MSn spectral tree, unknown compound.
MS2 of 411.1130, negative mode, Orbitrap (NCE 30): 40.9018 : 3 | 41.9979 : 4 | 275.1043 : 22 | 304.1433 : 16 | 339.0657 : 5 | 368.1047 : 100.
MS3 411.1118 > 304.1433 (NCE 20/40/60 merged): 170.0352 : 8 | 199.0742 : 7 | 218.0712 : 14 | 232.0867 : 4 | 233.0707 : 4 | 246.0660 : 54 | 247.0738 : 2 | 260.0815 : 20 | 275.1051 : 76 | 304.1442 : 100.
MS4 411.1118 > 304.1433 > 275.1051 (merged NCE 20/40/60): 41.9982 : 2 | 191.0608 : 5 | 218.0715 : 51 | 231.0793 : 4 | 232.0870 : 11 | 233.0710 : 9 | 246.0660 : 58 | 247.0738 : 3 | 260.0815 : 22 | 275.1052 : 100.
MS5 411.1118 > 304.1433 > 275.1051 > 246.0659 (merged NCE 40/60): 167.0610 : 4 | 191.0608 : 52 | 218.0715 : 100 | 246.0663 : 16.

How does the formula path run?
C20H19N4O4S- -(CHNO3S)-> C19H18N3O- -(C2H5)-> C17H13N3O- -(C2H5)-> C15H8N3O-
Fragmented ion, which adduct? [M-H]-. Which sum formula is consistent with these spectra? C20H20N4O4S. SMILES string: CCn1c(=O)n(CC)c2cc(NC3=C(C(N)=O)S(=O)(=O)c4ccccc43)ccc21. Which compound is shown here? 3-[(1,3-DIETHYL-2-OXO-2,3-DIHYDRO-1H-1,3-BENZIMIDAZOL-5-YL)AMINO]-1,1-DIOXO-1H-1-BENZOTHIOPHENE-2-CARBOXAMIDE.
